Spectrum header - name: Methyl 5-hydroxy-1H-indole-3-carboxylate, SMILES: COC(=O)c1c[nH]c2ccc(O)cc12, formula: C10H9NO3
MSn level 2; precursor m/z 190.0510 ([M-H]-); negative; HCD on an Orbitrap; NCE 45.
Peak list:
<peaks>
190.0500: 0.30 = C10H8NO3-
175.0264: 0.09 = C9H5NO3-
160.0392: 0.07 = C9H6NO2-
158.0238: 0.55 = C9H4NO2-
131.0369: 1.00 = C8H5NO-
130.0291: 0.13 = C8H4NO-
120.0448: 0.12
102.0344: 0.04 = C7H4N-
</peaks>
